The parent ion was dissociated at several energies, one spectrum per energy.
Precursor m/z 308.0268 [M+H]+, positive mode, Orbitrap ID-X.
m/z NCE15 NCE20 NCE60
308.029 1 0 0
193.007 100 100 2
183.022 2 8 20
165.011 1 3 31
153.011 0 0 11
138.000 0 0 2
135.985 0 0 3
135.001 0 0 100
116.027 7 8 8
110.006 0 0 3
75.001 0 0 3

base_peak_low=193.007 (C8H5N2O2S+); base_peak_high=135.001 (C6H3N2S+)
1. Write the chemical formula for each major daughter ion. 193.007 C8H5N2O2S+, 165.011 C7H5N2OS+, 153.011 C6H5N2OS+, 135.001 C6H3N2S+
2. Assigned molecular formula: C11H9N5O2S2
3. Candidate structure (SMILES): Cc1nnc(NC(=O)Cn2cnc3sccc3c2=O)s1
